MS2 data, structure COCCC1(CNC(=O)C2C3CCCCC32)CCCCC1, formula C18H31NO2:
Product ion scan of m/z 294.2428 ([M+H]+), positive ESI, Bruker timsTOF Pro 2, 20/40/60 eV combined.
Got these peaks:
strong (>30%): 123.081 262.218 294.243
medium (5-30%): 79.055 81.070 95.086 140.144 172.171
weak (<5%): 77.039 81.034 93.070
